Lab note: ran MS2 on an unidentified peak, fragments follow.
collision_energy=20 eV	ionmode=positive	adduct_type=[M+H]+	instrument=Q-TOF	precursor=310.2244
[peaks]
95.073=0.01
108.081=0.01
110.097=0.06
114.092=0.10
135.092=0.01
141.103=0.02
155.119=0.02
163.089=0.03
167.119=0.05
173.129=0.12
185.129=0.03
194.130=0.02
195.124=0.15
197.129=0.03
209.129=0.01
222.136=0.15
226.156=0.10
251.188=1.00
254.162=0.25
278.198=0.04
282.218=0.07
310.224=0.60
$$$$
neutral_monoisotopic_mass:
309.2165
Exercise: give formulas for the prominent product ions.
254.162 C11H20N5O2+, 251.188 C13H23N4O+, 222.136 C10H16N5O+, 195.124 C9H15N4O+, 173.129 C8H17N2O2+, 167.119 C9H15N2O+, 114.092 C6H12NO+, 110.097 C7H12N+
Which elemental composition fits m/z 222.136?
C10H16N5O+
Elemental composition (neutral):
C15H27N5O2
What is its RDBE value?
5
Identify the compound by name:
1-[(1-tert-butyl-1H-1,2,3-triazol-4-yl)methyl]-2-(methoxymethyl)-N-methylpyrrolidine-2-carboxamide
Resolved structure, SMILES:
CNC(=O)C1(COC)CCCN1Cc1cn(C(C)(C)C)nn1
